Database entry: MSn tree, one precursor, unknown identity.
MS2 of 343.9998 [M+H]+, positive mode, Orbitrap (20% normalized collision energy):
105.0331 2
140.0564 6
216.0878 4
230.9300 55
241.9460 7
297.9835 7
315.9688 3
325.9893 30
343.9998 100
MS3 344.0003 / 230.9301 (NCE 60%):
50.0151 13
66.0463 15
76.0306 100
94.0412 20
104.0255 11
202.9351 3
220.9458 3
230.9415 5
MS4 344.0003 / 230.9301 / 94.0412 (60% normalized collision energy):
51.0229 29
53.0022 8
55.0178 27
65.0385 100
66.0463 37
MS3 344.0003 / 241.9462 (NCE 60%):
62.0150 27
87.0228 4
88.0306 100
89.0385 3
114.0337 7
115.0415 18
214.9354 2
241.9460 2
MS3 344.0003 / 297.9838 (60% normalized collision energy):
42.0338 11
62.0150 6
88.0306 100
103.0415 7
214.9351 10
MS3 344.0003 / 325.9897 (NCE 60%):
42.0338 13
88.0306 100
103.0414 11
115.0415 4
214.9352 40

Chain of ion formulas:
C10H11IN5O+, minus C3H7N5 gives C7H4IO+
C10H11IN5O+, minus H2N2O gives C10H9IN3+
C10H11IN5O+, minus H2O gives C10H9IN5+
MolecularFormula: C10H10IN5O
Please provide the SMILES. CCn1nnc(NC(=O)c2ccccc2I)n1
Name: N-(2-ethyl-2H-tetrazol-5-yl)-2-iodobenzamide
